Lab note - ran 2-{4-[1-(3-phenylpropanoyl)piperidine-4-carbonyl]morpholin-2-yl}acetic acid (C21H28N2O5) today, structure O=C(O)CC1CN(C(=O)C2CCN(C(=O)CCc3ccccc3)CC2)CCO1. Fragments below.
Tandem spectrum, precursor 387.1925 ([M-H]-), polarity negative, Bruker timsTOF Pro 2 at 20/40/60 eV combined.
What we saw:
strong (>30%): 128.072 [C6H10NO2-] 260.130 [C15H18NO3-] 387.193 [C21H27N2O5-]
medium (5-30%): 148.076 [C9H10NO-] 216.140 [C14H18NO-]
weak (<5%): 131.050 [C9H7O-] 144.067 [C6H10NO3-] 303.172 [C17H23N2O3-]
CCS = 194.6
